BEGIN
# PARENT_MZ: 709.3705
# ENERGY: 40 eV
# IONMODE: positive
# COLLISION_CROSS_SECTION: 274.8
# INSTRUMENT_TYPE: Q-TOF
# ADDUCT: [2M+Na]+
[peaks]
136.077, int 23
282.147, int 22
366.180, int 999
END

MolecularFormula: C19H25N3O3
Structure, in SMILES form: COc1ccccc1C(NC(=O)CCC1CCCC1)c1noc(C)n1
Molecule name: 3-cyclopentyl-N-[(2-methoxyphenyl)(5-methyl-1,2,4-oxadiazol-3-yl)methyl]propanamide
